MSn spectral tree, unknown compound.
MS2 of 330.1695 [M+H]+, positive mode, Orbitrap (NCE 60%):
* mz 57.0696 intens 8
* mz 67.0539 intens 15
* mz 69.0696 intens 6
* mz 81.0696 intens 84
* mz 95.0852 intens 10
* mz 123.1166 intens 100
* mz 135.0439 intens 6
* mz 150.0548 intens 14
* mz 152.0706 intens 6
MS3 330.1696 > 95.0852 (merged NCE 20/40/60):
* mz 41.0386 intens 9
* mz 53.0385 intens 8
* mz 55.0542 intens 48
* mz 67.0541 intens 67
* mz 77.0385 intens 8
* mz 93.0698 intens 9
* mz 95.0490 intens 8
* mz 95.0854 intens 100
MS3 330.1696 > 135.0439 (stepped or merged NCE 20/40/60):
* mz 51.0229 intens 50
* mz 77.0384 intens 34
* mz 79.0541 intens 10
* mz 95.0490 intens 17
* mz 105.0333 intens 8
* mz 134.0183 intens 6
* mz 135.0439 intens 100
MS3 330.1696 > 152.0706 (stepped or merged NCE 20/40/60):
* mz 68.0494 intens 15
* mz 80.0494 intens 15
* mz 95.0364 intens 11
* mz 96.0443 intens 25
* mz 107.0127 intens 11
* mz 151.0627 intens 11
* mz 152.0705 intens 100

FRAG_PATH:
C19H24NO4+ -(C12H13NO4)-> C7H11+
C19H24NO4+ -(C11H17NO2)-> C8H7O2+
C19H24NO4+ -(C11H14O2)-> C8H10NO2+
What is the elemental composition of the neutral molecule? C19H23NO4
State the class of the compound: Prenol lipids
Molecule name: N-(2,3-DIHYDRO-1,4-BENZODIOXIN-6-YL)-4,7,7-TRIMETHYL-3-OXOBICYCLO[2.2.1]HEPTANE-1-CARBOXAMIDE
Translate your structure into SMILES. C1(C)(C)C2(C)CCC1(C(=O)Nc1ccc3c(c1)OCCO3)CC2=O
